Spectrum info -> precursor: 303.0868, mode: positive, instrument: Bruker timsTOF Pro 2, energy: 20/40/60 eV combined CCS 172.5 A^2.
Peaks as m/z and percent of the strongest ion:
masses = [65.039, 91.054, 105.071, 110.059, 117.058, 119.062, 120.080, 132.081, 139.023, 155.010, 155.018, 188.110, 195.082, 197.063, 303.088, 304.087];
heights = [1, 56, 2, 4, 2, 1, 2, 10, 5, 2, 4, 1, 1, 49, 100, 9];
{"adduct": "[M+Na]+", "formula": "C14H17ClN2O2", "groups": "amide; lactam; benzene ring; aryl chloride", "smiles": "Cc1c(Cl)cccc1C(=O)NCC1CCCC(=O)N1", "name": "3-chloro-2-methyl-N-{[(2R)-6-oxopiperidin-2-yl]methyl}benzamide"}
